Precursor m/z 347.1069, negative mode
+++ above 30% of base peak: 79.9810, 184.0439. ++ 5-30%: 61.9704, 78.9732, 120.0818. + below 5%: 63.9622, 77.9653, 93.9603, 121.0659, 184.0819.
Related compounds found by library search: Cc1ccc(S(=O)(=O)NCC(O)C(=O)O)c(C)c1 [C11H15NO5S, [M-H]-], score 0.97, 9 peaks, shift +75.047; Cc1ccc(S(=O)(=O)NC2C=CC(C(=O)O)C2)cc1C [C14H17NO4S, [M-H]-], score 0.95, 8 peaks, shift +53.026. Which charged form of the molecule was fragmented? [M-H]-. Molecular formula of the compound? C17H20N2O4S. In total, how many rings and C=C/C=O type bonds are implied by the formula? 9. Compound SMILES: c1cccnc1CC(CNS(=O)(=O)c1cc(C)ccc1C)C(=O)O. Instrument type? Orbitrap ID-X. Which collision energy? NCE 60%.
